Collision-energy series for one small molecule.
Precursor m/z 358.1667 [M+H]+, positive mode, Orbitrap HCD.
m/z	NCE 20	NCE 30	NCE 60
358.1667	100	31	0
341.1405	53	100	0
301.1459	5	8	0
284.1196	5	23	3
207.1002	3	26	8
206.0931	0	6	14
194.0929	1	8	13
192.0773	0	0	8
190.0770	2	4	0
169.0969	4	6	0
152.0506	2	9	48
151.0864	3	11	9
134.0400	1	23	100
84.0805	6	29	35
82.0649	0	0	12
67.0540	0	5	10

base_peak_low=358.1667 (C18H21FN5O2+); base_peak_high=134.0400 (C8H5FN+)
fragments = 341.1405 C18H18FN4O2+; 284.1196 C16H15FN3O+; 207.1002 C10H13N3O2+; 206.0931 C10H12N3O2+; 194.0929 C9H12N3O2+; 134.0400 C8H5FN+; 84.0805 C5H10N+; 82.0649 C5H8N+
formula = C18H20FN5O2
class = Benzonitriles
smiles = Cn1c(=O)cc(N2CCCC(N)C2)n(Cc2cc(F)ccc2C#N)c1=O
name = Trelagliptin
